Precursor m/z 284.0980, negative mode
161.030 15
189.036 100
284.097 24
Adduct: [M-H]-
Formula: C14H15N5S
Fragments: 189.036 C9H7N3S-
Groups: thioether, benzene ring, imidazole
Smiles: Cc1ccc(-c2nnc(SCc3nccn3C)[nH]2)cc1
Instrument: Bruker timsTOF Pro 2
Collision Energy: 20 eV
Ccs: 171.2
